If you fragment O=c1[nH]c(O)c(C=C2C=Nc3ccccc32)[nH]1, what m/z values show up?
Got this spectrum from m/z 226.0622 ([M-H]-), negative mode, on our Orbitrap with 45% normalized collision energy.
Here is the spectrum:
155.0605|100[C10H7N2-]  41.9980|92[CNO-]
183.0552|87[C11H7N2O-]  226.0610|15[C12H8N3O2-]
154.0527|14[C10H6N2-]  140.0497|7
128.0497|5[C9H6N-]  182.0712|5[C11H8N3-]
156.0445|3
